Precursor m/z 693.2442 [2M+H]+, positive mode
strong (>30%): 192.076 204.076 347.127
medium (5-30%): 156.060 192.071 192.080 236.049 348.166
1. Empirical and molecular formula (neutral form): C13H17F3N6S
2. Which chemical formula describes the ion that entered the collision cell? C26H35F6N12S2+
3. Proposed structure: CC(C)c1nsc(NCc2nnc3n2CCC(C(F)(F)F)C3)n1
4. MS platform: Bruker timsTOF Pro 2
5. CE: 60 eV
6. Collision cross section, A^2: 245.1
